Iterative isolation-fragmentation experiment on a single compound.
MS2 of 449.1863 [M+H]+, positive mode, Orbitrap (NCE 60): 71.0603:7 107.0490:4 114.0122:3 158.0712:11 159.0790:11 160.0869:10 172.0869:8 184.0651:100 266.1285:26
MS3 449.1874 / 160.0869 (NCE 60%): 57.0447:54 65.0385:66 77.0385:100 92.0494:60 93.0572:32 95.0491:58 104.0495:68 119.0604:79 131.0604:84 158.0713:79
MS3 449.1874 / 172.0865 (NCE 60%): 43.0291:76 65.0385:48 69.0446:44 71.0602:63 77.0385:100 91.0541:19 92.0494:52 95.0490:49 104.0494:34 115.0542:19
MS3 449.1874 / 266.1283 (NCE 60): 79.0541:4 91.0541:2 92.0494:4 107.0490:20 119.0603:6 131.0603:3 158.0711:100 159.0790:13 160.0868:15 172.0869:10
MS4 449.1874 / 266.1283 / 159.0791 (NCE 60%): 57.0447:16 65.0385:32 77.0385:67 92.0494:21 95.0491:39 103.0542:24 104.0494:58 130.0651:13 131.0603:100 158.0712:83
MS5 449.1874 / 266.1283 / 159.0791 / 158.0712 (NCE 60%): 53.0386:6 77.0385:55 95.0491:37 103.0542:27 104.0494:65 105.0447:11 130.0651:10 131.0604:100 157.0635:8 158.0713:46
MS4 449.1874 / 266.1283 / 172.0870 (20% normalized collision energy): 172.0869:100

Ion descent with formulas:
C22H25N8OS+, minus C13H15N5OS gives C9H10N3+
C22H25N8OS+, minus C12H15N5OS gives C10H10N3+
C22H25N8OS+, minus C6H9N5S gives C16H16N3O+, minus C7H7O gives C9H9N3+, minus H gives C9H8N3+
C22H25N8OS+, minus C6H9N5S gives C16H16N3O+, minus C6H6O gives C10H10N3+
Q: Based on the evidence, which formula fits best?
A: C22H24N8OS
Q: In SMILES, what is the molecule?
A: CN(C)c1nc(N)nc(CSc2nnc(CCc3ccccc3O)n2-c2ccccc2)n1
